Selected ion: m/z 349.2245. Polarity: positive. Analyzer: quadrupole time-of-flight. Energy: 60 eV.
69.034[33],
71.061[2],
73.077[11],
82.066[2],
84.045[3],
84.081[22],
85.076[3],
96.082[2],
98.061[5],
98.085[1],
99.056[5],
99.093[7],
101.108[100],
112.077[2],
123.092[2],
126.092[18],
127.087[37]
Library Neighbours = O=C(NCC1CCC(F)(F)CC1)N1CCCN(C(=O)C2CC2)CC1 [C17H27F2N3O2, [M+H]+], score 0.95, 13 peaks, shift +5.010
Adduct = [M+H]+
Formula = C18H28N4O3
Fragments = 127.087 C6H11N2O+; 126.092 C7H12NO+; 101.108 C5H13N2+; 84.081 C5H10N+; 69.034 C4H5O+
Smiles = Cc1noc(C)c1C(C)CNC(=O)N1CCCN(C(=O)C2CC2)CC1
